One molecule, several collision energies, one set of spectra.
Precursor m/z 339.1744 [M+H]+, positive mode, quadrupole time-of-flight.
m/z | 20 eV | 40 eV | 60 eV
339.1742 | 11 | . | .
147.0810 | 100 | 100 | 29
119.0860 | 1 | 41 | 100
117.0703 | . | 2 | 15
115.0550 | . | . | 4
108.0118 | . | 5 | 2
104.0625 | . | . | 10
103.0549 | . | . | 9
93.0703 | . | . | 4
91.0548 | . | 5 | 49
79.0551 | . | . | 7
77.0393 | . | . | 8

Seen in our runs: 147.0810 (C10H11O+) tops the low-energy scan, 119.0860 (C9H11+) tops the high-energy scan.
{"fragments": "147.0810 C10H11O+; 119.0860 C9H11+; 117.0703 C9H9+", "formula": "C17H26N2O3S", "name": "N-{[1-(2,4,6-trimethylbenzoyl)piperidin-4-yl]methyl}methanesulfonamide", "smiles": "Cc1cc(C)c(C(=O)N2CCC(CNS(C)(=O)=O)CC2)c(C)c1"}
